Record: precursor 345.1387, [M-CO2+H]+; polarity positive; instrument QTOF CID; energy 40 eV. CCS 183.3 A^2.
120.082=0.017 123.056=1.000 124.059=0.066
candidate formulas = C18H20N4O4S (+1.9 ppm), C15H26F2O5S2 (+5.9 ppm), C14H13F5N8 (+7.5 ppm), C15H22ClFN6OS (-9.2 ppm); 152 CHNOPSFCl formulas within 10 ppm
formula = C18H20N4O4S
fragments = 123.056 C6H7N2O+
groups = sulfonamide, benzene ring, pyridine, morpholine
smiles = O=S(=O)(Cc1cccc2cccnc12)N1CCOC(c2nnc(CC)o2)C1
name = 8-({[2-(5-ethyl-1,3,4-oxadiazol-2-yl)morpholin-4-yl]sulfonyl}methyl)quinoline
